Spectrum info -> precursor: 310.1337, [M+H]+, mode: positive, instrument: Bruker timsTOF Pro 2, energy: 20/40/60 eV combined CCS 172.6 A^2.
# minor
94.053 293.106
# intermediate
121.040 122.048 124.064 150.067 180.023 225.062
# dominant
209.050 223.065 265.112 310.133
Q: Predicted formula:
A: C13H19N5O2S
Q: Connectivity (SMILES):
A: CCCCN(CC(N)=O)c1nn2c(=O)cc(CC)nc2s1
